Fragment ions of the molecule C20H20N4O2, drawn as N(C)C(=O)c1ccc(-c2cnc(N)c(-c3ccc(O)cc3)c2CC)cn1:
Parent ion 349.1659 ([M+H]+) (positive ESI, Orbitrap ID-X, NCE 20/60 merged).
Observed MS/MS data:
mz,intensity,formula
218.0967,4,
230.0843,3,
245.0715,3,C16H9N2O+
245.1075,5,C17H13N2+
246.0912,6,
247.0871,2,C16H11N2O+
258.0795,3,C17H10N2O+
260.0945,11,C17H12N2O+
262.0976,2,C16H12N3O+
263.1068,4,
272.0946,2,C18H12N2O+
273.1024,22,C18H13N2O+
275.1179,11,C18H15N2O+
276.1135,25,C17H14N3O+
291.1134,5,
292.1449,13,C18H18N3O+
333.1348,33,C19H17N4O2+
349.1657,100,C20H21N4O2+
